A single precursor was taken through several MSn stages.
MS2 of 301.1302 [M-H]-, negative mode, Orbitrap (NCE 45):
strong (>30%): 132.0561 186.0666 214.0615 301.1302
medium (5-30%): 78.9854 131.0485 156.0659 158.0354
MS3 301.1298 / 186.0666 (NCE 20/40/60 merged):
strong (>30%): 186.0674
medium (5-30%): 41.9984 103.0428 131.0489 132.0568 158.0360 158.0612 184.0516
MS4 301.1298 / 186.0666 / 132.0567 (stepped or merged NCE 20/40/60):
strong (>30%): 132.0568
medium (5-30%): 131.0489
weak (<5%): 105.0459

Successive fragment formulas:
C15H17N4O3-, minus C5H9NO2 gives C10H8N3O-, minus C3H2O gives C7H6N3-
Q: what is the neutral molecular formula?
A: C15H18N4O3
Q: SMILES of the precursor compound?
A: c1n[nH]c2ccc(NC(=O)C3CC(=O)N(CCOC)C3)cc12
